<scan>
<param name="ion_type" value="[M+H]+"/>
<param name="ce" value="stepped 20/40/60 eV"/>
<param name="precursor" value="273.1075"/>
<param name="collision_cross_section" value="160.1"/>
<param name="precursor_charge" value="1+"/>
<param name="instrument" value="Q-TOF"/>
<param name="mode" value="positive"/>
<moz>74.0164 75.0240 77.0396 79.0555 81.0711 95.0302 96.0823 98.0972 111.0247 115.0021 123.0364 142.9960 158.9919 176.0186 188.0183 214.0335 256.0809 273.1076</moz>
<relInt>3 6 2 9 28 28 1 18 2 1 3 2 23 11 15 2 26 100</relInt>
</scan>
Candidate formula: C12H17FN2O2S. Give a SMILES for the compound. NCC1CCCC1NS(=O)(=O)c1ccccc1F.
